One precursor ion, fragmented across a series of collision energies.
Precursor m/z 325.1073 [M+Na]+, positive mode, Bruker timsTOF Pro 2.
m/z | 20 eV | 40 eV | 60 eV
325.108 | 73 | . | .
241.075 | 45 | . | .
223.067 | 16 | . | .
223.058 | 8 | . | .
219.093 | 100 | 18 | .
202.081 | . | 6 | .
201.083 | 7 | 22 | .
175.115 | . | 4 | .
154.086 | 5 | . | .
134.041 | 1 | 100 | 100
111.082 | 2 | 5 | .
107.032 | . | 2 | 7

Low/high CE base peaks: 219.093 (C12H12FN2O+) / 134.041 (C8H5FN+).
Question: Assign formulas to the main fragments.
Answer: 241.075 C12H11FN2NaO+; 219.093 C12H12FN2O+; 201.083 C12H10FN2+; 134.041 C8H5FN+
Question: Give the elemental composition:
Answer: C15H15FN4O2
Question: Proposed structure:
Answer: Cc1noc(C2CC(O)CN2Cc2ccc(F)cc2C#N)n1
